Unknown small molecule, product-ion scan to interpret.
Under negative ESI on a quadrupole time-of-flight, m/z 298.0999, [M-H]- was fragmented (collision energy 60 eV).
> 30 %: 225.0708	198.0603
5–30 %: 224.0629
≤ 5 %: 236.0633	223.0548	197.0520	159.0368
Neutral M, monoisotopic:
299.1070
The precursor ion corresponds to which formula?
C16H13FN3O2-
What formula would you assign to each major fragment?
224.0629 C13H7FN3-
Any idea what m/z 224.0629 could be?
C13H7FN3-
What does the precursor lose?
C3H6O2 (C3H6O2 (methyl acetate or propionic acid)) to 224.0629
Molecular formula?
C16H14FN3O2
Unsaturation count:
11
Substructures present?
amide, methoxy, benzene ring, imidazole, aryl fluoride
Structure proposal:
COCC(=O)Nc1ccc(-c2nc3cc(F)ccc3[nH]2)cc1
